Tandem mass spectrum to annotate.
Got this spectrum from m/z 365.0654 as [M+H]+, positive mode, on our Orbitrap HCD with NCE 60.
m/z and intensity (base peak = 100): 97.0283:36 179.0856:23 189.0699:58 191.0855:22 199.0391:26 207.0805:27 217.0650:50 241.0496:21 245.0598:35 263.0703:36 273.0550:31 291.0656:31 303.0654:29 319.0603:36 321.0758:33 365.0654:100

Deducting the [M+H]+ adduct from the precursor gives 365.0654 - 1.0073 = 364.0581 Da.
Tolerance 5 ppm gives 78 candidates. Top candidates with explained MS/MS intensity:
C20H12O7 -0.5 ppm, 100%
C10H10F2N6O7 +0.6 ppm, 100%
C11H14FN4O7P -0.8 ppm, 100%
Tie-break: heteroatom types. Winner C20H12O7 (-0.5 ppm, RDBE 15); runner-up C10H10F2N6O7 needs more element kinds.
Assigned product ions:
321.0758 C19H13O5+, loss of carbon dioxide (CO2)
319.0603 C19H11O5+, loss of formic acid (or H2O + CO) (CH2O2)
303.0654 C19H11O4+, loss of CH2O3
291.0656 C18H11O4+, loss of C2H2O3
273.0550 C18H9O3+, loss of C2H4O4
199.0391 C12H7O3+, loss of C8H6O4
97.0283 C5H5O2+, loss of C15H8O5
Which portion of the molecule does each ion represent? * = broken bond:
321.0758 *c1ccccc1C1(*)c2ccc(O)c(O)c2Oc2c1ccc(O)c2O
319.0603 *c1ccccc1C1(*)c2ccc(O)c(O)c2Oc2c1ccc(O)c2O
Assign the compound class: Organoheterocyclic compounds > Benzopyrans > 1-benzopyrans
Identity: Gallein, C20H12O7, structure O=C1OC2(c3ccccc31)c1ccc(O)c(O)c1Oc1c2ccc(O)c1O.
